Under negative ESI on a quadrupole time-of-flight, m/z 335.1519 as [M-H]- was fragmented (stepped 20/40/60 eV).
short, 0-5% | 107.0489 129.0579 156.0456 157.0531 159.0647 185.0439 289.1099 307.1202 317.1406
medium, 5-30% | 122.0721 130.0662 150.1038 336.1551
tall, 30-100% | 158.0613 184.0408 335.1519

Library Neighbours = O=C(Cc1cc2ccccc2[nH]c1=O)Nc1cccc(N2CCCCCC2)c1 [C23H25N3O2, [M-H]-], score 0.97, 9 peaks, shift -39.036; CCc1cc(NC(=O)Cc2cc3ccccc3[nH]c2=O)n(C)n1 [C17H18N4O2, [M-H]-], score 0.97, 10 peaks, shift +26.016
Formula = C19H20N4O2
Smiles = c1cccc2[nH]c(=O)c(CC(=O)Nc3cc(C4CCC4)nn3C)cc12
